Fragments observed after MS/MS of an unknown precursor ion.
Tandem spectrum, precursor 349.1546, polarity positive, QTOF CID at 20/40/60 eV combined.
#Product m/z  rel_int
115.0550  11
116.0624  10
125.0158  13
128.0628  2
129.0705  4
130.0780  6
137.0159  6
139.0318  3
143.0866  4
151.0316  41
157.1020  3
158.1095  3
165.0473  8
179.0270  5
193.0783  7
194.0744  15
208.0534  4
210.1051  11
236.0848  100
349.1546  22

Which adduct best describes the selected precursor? [M+H]+
Predicted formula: C16H21ClN6O
Compound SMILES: N(Cc1nnn(C)n1)C(=O)N1CCC(C)(c2ccc(Cl)cc2)CC1
